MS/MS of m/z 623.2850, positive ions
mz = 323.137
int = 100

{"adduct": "[2M+Na]+", "neutral_mass": "300.1474", "formula": "C17H20N2O3", "instrument": "Bruker timsTOF Pro 2", "collision_energy": "40 eV", "ccs": "231.3"}
